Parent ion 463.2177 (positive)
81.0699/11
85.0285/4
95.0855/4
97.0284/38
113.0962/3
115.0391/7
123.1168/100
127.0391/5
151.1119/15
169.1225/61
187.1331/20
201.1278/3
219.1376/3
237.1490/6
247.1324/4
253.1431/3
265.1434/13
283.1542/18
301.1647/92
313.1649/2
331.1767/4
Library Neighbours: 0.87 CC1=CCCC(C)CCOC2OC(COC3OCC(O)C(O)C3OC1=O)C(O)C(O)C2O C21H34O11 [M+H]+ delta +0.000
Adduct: [M+H]+
Neutral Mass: 462.2101
Formula: C21H34O11
Instrument: Orbitrap ID-X
Collision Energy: 20% (normalized)
